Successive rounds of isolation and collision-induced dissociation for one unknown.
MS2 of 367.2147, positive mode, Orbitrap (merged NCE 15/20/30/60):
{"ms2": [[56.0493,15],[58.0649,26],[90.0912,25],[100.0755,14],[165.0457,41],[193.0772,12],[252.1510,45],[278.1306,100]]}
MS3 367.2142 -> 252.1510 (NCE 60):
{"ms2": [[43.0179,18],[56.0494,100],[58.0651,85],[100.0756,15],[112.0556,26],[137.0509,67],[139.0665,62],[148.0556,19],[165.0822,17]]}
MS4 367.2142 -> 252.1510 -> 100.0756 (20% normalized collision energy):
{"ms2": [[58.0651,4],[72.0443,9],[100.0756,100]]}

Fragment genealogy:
C18H28FN4O3+ -(C5H9NO2)-> C13H19FN3O+ -(C8H9FN2)-> C5H10NO+
Question: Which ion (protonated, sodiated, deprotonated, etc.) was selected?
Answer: [M+H]+
Question: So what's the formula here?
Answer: C18H27FN4O3
Question: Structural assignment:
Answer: CC(=O)N1CCCN(c2ccc(F)cc2NC(=O)NC(C)(C)CO)CC1
